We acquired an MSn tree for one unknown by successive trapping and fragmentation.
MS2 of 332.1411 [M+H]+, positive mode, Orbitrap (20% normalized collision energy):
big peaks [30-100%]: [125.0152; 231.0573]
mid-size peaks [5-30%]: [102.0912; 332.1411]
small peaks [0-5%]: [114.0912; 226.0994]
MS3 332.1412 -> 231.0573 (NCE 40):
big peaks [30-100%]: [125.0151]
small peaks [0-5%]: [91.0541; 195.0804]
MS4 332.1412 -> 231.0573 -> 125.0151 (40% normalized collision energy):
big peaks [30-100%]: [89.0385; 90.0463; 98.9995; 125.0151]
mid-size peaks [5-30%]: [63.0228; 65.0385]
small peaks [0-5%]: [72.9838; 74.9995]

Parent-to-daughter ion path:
C19H23ClNO2+ -(C5H11NO)-> C14H12ClO+ -(C7H6O)-> C7H6Cl+
1. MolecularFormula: C19H22ClNO2
2. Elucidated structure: Clc1ccc(COc2ccccc2CNCC2CCCO2)cc1
